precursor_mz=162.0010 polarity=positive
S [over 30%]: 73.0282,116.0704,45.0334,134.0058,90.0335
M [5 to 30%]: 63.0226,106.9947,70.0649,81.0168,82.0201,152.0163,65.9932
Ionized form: [M+H-H2O]+
Monoisotopic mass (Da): 179.0041
Candidate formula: C8H5NO2S
Fragment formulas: 134.0058 C7H4NS+
What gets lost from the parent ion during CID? CO (carbon monoxide) to 134.0058
Putative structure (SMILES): c1cnc2c(C(=O)O)csc2c1
Instrument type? Orbitrap ID-X
Which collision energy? merged NCE 20/30/60
